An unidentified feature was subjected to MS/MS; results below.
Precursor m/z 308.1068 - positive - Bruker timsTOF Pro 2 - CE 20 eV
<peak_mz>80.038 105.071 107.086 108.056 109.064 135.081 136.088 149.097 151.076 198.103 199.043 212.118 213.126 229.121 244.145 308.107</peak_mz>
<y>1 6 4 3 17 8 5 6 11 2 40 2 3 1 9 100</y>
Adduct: [M+H]+
Formula: C14H17N3O3S
Groups: methoxy; sulfonamide; benzene ring
Smiles: COc1cc(C)cc(C)c1S(=O)(=O)N(C)c1cnccn1
